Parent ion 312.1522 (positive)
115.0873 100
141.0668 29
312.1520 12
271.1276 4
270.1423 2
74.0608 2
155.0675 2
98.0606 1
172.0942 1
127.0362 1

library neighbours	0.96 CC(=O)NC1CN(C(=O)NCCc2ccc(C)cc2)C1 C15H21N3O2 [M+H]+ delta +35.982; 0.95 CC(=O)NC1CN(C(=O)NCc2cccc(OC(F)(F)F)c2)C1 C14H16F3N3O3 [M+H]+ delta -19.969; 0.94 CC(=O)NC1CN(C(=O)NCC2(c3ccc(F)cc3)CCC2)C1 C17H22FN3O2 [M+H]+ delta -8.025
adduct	[M+H]+
formula	C15H19F2N3O2
precursor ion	C15H20F2N3O2+
fragments	141.0668 C6H9N2O2+, 115.0873 C5H11N2O+
name	N-[2-(2,4-difluorophenyl)propyl]-3-acetamidoazetidine-1-carboxamide
smiles	CC(=O)NC1CN(C(=O)NCC(C)c2ccc(F)cc2F)C1
instrument	Bruker timsTOF Pro 2
collision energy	20 eV
ccs	167.9
